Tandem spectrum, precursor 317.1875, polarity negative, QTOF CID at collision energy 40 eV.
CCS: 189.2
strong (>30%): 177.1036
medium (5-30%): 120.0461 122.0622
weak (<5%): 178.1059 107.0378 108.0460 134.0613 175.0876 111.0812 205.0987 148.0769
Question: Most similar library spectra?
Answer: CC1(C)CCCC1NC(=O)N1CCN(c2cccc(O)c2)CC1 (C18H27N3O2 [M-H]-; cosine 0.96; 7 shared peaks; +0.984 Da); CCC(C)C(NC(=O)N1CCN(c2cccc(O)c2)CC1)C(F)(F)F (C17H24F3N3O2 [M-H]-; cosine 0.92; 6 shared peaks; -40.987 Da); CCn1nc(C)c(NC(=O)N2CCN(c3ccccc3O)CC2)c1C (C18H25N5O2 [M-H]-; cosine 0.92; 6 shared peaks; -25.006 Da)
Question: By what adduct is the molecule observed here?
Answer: [M-H]-
Question: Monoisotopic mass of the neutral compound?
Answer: 318.1943
Question: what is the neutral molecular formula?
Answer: C18H26N2O3
Question: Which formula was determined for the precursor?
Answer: C18H25N2O3-
Question: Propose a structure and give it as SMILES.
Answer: O=C(C(O)C1CCCCC1)N1CCN(c2cccc(O)c2)CC1
Question: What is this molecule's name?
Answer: 2-cyclohexyl-2-hydroxy-1-[4-(3-hydroxyphenyl)piperazin-1-yl]ethan-1-one
